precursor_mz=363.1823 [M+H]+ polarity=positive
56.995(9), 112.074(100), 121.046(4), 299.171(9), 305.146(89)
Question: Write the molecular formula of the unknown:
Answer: C21H22N4O2
Question: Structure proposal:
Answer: CC(=O)N1CCCC(C(=O)Nc2cccc(-c3nc4ccccc4[nH]3)c2)C1
Question: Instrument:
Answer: Bruker timsTOF Pro 2
Question: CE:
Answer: 40 eV
Question: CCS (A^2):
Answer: 260.6
